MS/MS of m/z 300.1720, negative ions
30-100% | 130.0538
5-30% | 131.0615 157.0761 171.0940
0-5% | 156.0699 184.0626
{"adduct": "[M-H]-", "candidate_formulas": "C17H23N3O2 (+0.8 ppm), C12H24ClN7 (+3.7 ppm), C15H28NO3P (-4.7 ppm), C11H25F2N3O4 (-6.8 ppm), C13H19N9 (+9.7 ppm); 15 CHNOPSFCl formulas within 10 ppm", "formula": "C17H23N3O2", "fragments": "171.0940 C11H11N2-; 131.0615 C8H7N2-; 130.0538 C8H6N2-", "name": "3-(1H-1,3-benzodiazol-2-yl)-N-(2-cyclopropyl-2-hydroxyethyl)-2,2-dimethylpropanamide", "smiles": "CC(C)(Cc1nc2ccccc2[nH]1)C(=O)NCC(O)C1CC1", "instrument": "Bruker timsTOF Pro 2", "collision_energy": "60 eV", "ccs": "173.7"}
